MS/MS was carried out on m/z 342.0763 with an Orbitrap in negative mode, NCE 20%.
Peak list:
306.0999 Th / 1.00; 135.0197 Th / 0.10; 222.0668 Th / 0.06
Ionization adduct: [M+Cl]-. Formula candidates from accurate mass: C16H13N5O2 (-0.1 ppm), C12H18FNO7 (+0.5 ppm), C10H20F3NO4S (+1.3 ppm), C13H22FNO2S2 (-2.3 ppm), C15H17NO6 (+4.3 ppm); 20 CHNOPSFCl formulas within 5 ppm. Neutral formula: C16H13N5O2. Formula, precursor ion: C16H13ClN5O2-. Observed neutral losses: ClH (hydrogen chloride) to 306.0999. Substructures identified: amide; nitrile; benzene ring. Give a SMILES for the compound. C(c1noc(C)n1)n1cccc1C(=O)Nc1cccc(C#N)c1.
